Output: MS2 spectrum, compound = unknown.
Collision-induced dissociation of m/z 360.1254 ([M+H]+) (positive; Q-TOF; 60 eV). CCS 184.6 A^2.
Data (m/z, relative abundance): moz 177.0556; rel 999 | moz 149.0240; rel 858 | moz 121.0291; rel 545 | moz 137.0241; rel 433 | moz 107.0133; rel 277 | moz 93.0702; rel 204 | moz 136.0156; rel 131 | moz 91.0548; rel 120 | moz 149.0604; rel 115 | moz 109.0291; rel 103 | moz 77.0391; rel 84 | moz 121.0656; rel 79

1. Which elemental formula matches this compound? C19H18FNO5
2. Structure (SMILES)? O=C(NCC(C(=O)O)c1ccc(F)cc1)c1ccc2c(c1)OCCCO2
